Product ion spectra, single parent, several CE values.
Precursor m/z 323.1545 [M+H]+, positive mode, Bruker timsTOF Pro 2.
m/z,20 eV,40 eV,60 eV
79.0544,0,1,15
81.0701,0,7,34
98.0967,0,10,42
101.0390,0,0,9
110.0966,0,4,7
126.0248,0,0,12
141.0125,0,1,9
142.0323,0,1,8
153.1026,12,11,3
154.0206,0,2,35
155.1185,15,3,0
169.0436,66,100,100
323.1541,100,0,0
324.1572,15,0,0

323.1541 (C15H23N4O2S+) dominates at low energy and 169.0436 (C7H9N2OS+) at high energy.
{"fragments": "169.0436 C7H9N2OS+; 155.1185 C8H15N2O+; 154.0206 C6H6N2OS+; 153.1026 C8H13N2O+; 126.0248 C5H6N2S+; 98.0967 C6H12N+; 81.0701 C6H9+; 79.0544 C6H7+", "formula": "C15H22N4O2S", "smiles": "CCc1nc(NC(=O)N2CC(=O)NC3CCCCC32)sc1C"}
